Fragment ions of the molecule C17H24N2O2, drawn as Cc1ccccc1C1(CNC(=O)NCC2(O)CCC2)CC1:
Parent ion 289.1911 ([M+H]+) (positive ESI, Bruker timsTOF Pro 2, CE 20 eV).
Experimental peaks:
Mass	Int.	label
67.0543	8	C5H7+
84.0808	100	C5H10N+
102.0917	82	C5H12NO+
117.0708	4	C9H9+
127.0869	8	C6H11N2O+
145.1015	8	C11H13+
162.1284	54	C11H16N+
271.1811	94	C17H23N2O+
289.1909	13	C17H25N2O2+
CCS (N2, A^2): 166.7
